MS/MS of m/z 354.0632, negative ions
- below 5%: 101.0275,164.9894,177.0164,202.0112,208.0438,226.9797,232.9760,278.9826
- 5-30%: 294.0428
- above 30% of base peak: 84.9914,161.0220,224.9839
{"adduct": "[M-H]-", "candidate_formulas": "C13H16F3NO5S (+1.0 ppm), C13H10N9O2P (+2.7 ppm), C8H17ClF3N5O3S (+3.4 ppm), C15H15ClFN3O4 (-8.5 ppm); 112 CHNOPSFCl formulas within 10 ppm", "formula": "C13H16F3NO5S", "smiles": "COC(=O)C(NS(=O)(=O)c1ccc(OC(F)(F)F)cc1)C(C)C", "name": "methyl 3-methyl-2-[4-(trifluoromethoxy)benzenesulfonamido]butanoate", "instrument": "Bruker timsTOF Pro 2", "collision_energy": "40 eV", "ccs": "171.0"}
